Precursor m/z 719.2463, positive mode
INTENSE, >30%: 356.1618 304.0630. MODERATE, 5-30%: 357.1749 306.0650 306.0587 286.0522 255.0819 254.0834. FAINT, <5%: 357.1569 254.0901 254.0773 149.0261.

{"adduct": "[2M+H]+", "formula": "C19H21NO4S", "smiles": "CC(C)(C)S(=O)Cc1cccc(NC(=O)c2ccc(C(=O)O)cc2)c1", "name": "4-({3-[(2-methylpropane-2-sulfinyl)methyl]phenyl}carbamoyl)benzoic acid", "instrument": "Bruker timsTOF Pro 2", "collision_energy": "40 eV", "ccs": "262.8"}
